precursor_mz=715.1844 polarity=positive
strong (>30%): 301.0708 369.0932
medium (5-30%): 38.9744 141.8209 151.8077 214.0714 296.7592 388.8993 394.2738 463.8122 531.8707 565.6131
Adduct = [2M+Na]+
Formula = C17H18N2O4S
Instrument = Bruker timsTOF Pro 2
Collision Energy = 60 eV
Ccs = 257.4
